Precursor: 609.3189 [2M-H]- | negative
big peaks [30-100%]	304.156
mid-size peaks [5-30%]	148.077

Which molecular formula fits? C17H23NO4
Q: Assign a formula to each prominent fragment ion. 304.156 C17H22NO4-, 148.077 C9H10NO-
What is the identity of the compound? 3-[(2,5-dimethylphenyl)formamido]-2-(oxan-4-yl)propanoic acid
Inferred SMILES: Cc1ccc(C)c(C(=O)NCC(C(=O)O)C2CCOCC2)c1
MS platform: Bruker timsTOF Pro 2
Collision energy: 40 eV
CCS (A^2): 243.3
